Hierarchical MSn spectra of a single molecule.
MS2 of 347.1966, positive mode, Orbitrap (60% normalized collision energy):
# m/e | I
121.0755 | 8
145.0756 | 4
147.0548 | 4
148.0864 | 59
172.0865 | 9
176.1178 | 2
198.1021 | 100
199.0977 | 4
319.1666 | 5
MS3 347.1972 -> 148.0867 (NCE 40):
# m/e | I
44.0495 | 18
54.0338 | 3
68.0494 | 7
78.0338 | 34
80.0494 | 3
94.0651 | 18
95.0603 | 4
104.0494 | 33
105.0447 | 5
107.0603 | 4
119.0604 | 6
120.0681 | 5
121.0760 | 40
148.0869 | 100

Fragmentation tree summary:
C20H23N6+ -(C12H13N3)-> C8H10N3+
1. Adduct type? [M+H]+
2. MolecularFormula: C20H22N6
3. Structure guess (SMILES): c1ccc2nc(N3CCN(c4cc(C5CCC5)ncn4)CC3)cnc2c1
